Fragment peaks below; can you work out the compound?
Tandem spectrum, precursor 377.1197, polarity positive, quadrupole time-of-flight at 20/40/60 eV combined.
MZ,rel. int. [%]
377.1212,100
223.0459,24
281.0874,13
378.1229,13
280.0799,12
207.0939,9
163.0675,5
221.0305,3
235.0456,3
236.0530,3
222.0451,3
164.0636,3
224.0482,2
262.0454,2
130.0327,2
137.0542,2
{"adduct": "[M+H]+", "neutral_mass": "376.1118", "precursor_ion": "C16H18FN6O2S+", "formula": "C16H17FN6O2S", "smiles": "Cc1nc(CSc2nnc(N3CCOCC3)n2-c2cccc(F)c2)no1"}
